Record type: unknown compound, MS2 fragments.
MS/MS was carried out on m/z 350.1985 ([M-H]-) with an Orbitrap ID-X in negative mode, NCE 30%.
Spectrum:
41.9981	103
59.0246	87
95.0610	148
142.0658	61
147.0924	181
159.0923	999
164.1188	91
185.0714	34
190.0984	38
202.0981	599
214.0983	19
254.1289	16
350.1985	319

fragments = 202.0981 C11H12N3O-, 159.0923 C10H11N2-, 147.0924 C9H11N2-, 95.0610 C5H7N2-, 41.9981 CNO-
formula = C20H25N5O
smiles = Cc1n[nH]c(C)c1C1CCCN1C(=O)NCCc1c[nH]c2ccccc12
